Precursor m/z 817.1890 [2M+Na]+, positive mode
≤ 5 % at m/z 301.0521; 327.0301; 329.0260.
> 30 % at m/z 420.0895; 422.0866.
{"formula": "C21H17ClFN3O2", "rdbe": "14", "instrument": "Bruker timsTOF Pro 2", "collision_energy": "60 eV", "ccs": "280.4"}
